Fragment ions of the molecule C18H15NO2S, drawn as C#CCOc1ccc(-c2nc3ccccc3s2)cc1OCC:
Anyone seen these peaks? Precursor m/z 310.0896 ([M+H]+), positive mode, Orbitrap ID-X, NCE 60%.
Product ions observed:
peak 270.0587 22 = C15H12NO2S+
peak 256.0429 100 = C14H10NO2S+
peak 254.0636 8 = C15H12NOS+
peak 252.0480 10 = C15H10NOS+
peak 228.0481 36 = C13H10NOS+
peak 224.0532 16 = C14H10NS+
peak 199.0450 16 = C12H9NS+
peak 109.0106 13
